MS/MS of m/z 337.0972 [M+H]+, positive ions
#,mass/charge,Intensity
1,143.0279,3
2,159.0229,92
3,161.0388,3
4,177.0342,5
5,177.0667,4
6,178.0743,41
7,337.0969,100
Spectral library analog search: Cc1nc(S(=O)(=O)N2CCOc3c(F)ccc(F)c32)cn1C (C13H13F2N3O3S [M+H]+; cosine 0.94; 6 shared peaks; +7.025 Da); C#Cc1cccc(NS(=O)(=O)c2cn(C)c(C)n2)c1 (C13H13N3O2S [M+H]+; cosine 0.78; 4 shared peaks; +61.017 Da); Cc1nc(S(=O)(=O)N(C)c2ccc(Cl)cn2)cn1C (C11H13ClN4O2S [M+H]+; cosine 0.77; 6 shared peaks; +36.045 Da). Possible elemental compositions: C14H16N4O4S (+2.1 ppm), C9H22FN2O6PS (-6.2 ppm), C13H21Cl2F3O2 (+8.5 ppm); 94 CHNOPSFCl formulas within 10 ppm. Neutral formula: C14H16N4O4S. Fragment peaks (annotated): 178.0743 C9H10N2O2+, 177.0667 C9H9N2O2+. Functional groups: aniline nitrogen, nitro, sulfonamide, benzene ring, imidazole. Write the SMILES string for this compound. Cc1nc(S(=O)(=O)N2CCCc3ccc([N+](=O)[O-])cc32)cn1C. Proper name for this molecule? 1-[(1,2-dimethyl-1H-imidazol-4-yl)sulfonyl]-7-nitro-1,2,3,4-tetrahydroquinoline. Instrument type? Bruker timsTOF Pro 2. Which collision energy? 20 eV. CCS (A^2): 232.7.
